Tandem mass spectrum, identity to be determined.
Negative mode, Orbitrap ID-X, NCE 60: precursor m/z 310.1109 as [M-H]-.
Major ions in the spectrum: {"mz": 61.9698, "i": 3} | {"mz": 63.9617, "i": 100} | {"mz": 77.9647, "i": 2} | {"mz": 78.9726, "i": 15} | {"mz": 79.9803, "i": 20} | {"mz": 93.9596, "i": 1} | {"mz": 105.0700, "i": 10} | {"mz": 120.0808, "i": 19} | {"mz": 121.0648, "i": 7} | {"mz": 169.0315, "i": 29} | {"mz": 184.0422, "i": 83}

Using [M-H]-, the arithmetic 310.1109 + 1.0073 gives 311.1182 Da for M.
We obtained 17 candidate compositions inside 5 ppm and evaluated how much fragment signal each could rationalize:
C9H22N5O3PS +0.3 ppm, 100%
C10H22ClN5O2S -0.3 ppm, 100%
C8H18FN7O3S +1.9 ppm, 100%
C15H21NO4S -3.1 ppm, 100%
C13H20F3NO2S +4.8 ppm, 100%
Candidate C15H21NO4S preferred (-3.1 ppm, RDBE 6); candidates such as C9H22N5O3PS achieve the same coverage only with more heteroatom kinds.
Fragment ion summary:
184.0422 C8H10NO2S-, loss of C7H10O2
169.0315 C8H9O2S-, loss of C7H11NO2
79.9803 H2NO2S-, loss of C15H18O2
78.9726 HNO2S-, loss of C15H19O2
63.9617 O2S-, loss of C15H20NO2
Fragment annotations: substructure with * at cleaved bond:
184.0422 *NS(=O)(=O)c1cc(C)ccc1C
169.0315 *S(=O)(=O)c1cc(C)ccc1C
79.9803 *NS(*)(=O)=O
78.9726 *NS(*)(=O)=O
Best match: Cc1ccc(C)c(S(=O)(=O)NC2(C(=O)O)CCCCC2)c1 [C15H21NO4S]
Class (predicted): Benzene and substituted derivatives / Benzenesulfonamides
